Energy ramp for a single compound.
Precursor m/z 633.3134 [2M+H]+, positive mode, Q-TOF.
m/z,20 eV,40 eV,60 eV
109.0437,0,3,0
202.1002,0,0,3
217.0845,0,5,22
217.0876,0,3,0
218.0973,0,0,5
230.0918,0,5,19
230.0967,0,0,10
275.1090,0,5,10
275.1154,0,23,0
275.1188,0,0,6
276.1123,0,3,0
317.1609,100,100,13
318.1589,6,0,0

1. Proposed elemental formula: C16H20N4O3
2. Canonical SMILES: CC(C)NC(=O)COc1ccc(NC(=O)c2cnn(C)c2)cc1
